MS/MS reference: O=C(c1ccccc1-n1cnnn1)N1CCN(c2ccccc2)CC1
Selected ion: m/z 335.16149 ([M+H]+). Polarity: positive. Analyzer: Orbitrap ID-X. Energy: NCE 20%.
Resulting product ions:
mz,intensity
104.04937,35
120.04433,28
120.08073,65
145.03963,802
146.09641,104
147.05524,107
161.10704,21
163.05020,38
163.12300,350
188.08191,999
214.09766,150
307.15558,63
